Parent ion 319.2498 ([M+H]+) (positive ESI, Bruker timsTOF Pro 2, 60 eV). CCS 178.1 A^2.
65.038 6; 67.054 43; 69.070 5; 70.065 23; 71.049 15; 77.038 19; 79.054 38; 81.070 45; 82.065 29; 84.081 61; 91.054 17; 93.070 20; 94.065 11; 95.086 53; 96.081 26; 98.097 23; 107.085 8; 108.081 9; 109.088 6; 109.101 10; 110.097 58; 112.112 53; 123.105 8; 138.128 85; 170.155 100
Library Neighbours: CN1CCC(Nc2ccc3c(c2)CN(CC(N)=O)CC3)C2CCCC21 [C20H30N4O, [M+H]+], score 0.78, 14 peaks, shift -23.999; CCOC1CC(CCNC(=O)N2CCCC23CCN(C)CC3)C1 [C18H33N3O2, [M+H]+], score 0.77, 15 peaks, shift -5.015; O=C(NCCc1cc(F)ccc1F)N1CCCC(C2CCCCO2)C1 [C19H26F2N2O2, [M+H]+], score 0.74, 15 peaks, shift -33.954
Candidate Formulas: C18H30N4O (+1.8 ppm), C15H31FN4O2 (-1.8 ppm), C18H38S2 (+3.2 ppm), C17H35ClN2O (-4.0 ppm), C11H27FN10 (+6.6 ppm); 8 CHNOPSFCl formulas within 10 ppm
Formula: C18H30N4O
Fragments: 170.155 C10H20NO+; 138.128 C9H16N+; 112.112 C7H14N+; 110.097 C7H12N+; 95.086 C7H11+; 84.081 C5H10N+; 81.070 C6H9+; 67.054 C5H7+
Smiles: n1nc(C2CC2)n(C2CC2)c1CN1CCCCC(CCOC)C1
